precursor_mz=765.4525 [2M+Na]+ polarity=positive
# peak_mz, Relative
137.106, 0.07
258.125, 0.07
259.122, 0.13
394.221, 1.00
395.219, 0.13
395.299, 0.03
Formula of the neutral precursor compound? C20H29N5O2
Substructure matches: amide; pyridine; morpholine; pyrazole
Structure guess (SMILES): Cc1nn(C)c(C)c1C(C)NC(=O)c1ccc(N2CC(C)OC(C)C2)nc1
Instrument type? Bruker timsTOF Pro 2
CE: 40 eV
Collision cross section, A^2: 273.6
